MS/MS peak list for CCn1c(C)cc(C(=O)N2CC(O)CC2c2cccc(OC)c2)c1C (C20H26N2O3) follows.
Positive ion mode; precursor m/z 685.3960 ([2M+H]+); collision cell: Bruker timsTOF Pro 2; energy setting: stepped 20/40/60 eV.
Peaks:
Small [below 5%]: 135.044; 159.081
Medium [5-30%]: 135.082; 150.092; 202.087; 220.098
Large [above 30% of base peak]: 343.201
CCS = 258.8
